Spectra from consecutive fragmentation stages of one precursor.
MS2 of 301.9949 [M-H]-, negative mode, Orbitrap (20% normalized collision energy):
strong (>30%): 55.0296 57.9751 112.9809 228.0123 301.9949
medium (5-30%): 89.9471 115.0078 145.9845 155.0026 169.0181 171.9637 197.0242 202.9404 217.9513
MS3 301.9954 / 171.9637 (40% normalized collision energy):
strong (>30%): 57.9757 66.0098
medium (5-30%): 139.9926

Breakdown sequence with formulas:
C7H8N7OS3-, minus C3H6N4S gives C4H2N3OS2-
Question: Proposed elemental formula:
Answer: C7H9N7OS3
Question: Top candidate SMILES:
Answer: CSc1nnc(NC(=O)CSc2nnnn2C)s1
Question: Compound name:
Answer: N-[5-(methylsulfanyl)-1,3,4-thiadiazol-2-yl]-2-[(1-methyl-1H-tetrazol-5-yl)sulfanyl]acetamide
